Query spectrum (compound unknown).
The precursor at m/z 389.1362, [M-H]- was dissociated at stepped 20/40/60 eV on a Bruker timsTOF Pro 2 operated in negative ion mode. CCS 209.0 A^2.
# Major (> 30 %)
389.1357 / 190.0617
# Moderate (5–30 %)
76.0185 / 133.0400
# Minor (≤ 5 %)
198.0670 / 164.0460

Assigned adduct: [M-H]-. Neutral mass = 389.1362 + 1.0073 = 390.1435 Da.
Formula: C20H18N6O3, -1.4 ppm, RDBE 15 (one of 136 candidates at 10 ppm).
Fragment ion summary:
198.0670 C11H8N3O-, loss of C9H9N3O2
190.0617 C9H8N3O2-, loss of C11H9N3O
Taken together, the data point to Cn1ccnc1-c1cccc(NC(=O)c2cnc3c(c2)c(=O)n(C)c(=O)n3C)c1 (C20H18N6O3).
